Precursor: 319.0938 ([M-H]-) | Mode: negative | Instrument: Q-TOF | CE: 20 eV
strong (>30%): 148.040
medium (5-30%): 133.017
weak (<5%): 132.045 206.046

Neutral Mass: 320.1008
Formula: C15H16N2O6
Fragments: 148.040 C8H6NO2-; 133.017 C7H3NO2-
Groups: carboxylic acid; amide; methoxy; nitrile; benzene ring; morpholine
Smiles: O=C(O)C1COCCN1C(=O)COc1ccc(C#N)cc1OC
